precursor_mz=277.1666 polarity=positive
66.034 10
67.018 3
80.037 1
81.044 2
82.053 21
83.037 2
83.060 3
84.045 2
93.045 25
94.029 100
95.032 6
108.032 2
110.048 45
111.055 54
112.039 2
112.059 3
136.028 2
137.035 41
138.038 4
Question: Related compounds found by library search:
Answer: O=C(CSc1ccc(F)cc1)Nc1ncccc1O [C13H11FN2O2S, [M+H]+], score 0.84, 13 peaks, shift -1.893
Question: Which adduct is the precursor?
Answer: [M+H]+
Question: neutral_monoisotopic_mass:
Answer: 276.1586
Question: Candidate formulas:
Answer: C14H20N4O2 (+2.5 ppm), C14H28OS2 (+4.2 ppm), C9H21ClN8 (+5.6 ppm), C13H24O6 (+7.4 ppm), C11H24N4O2S (-9.7 ppm); 9 CHNOPSFCl formulas within 10 ppm
Question: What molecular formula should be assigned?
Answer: C14H20N4O2
Question: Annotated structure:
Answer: N(C(=O)NC(C)(C)C)c1ncccc1OCCCC#N
Question: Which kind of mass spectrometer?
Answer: Bruker timsTOF Pro 2
Question: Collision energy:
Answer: 60 eV
Question: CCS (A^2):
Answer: 165.8
